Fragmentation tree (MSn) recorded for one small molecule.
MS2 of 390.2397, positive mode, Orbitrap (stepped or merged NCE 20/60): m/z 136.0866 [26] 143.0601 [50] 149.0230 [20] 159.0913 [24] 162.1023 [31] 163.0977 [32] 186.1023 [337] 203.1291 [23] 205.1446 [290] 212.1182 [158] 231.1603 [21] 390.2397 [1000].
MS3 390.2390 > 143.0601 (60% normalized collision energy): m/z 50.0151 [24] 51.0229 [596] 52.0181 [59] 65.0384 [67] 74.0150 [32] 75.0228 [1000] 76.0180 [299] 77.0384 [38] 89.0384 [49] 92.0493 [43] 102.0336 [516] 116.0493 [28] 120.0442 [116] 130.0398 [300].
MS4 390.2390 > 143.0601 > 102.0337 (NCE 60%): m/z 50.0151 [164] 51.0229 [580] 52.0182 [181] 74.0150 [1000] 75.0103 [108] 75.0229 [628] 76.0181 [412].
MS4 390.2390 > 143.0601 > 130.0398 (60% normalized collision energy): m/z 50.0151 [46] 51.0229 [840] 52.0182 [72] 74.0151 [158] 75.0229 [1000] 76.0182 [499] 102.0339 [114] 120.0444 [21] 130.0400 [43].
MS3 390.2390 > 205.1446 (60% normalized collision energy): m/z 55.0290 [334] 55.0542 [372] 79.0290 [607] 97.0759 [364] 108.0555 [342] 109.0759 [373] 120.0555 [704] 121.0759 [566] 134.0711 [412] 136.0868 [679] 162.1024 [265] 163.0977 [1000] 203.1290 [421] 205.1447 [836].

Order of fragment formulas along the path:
C22H28N7+ -(C13H21N5)-> C9H7N2+ -(C2H3N)-> C7H4N+
C22H28N7+ -(C11H11N3)-> C11H17N4+
- What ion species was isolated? [M+H]+
- From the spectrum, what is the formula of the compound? C22H27N7
- Report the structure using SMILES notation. Cc1cc(N2CCN(c3nc4ccccc4nc3C)CC2)nc(N2CCCC2)n1
